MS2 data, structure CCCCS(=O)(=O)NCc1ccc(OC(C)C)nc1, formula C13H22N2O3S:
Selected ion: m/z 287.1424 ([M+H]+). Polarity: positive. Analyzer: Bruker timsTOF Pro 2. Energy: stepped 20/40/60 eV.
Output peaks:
(245.096 100%) <C10H17N2O3S+>|(95.037 34%) <C5H5NO+>|(123.056 31%) <C6H7N2O+>
(108.045 26%) <C6H6NO+>|(125.071 14%) <C6H9N2O+>|(105.045 7%) <C6H5N2+>
(247.093 6%)|(80.050 5%) <C5H6N+>|(106.052 4%) <C6H6N2+>
(78.034 3%) <C5H4N+>|(77.026 3%) <C5H3N+>|(107.061 3%) <C6H7N2+>
CCS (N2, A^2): 173.1
